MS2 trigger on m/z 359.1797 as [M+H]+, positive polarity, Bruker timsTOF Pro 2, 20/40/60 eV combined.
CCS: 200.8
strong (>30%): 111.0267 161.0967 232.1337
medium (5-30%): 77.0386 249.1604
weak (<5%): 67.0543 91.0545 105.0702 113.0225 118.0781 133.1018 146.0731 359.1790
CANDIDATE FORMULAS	C13H26N8S2 (+0.7 ppm), C20H26N2O2S (+2.6 ppm), C12H30N4O4S2 (+4.4 ppm), C19H25F3O3 (-8.8 ppm); 67 CHNOPSFCl formulas within 10 ppm
FORMULA	C20H26N2O2S
FRAGMENTS	249.1604 C14H21N2O2+; 232.1337 C14H18NO2+; 161.0967 C11H13O+; 146.0731 C10H10O+; 111.0267 C6H7S+; 77.0386 C6H5+
SMILES	O=C(NCCC(=O)NC(C)c1cccs1)c1ccc(C(C)(C)C)cc1
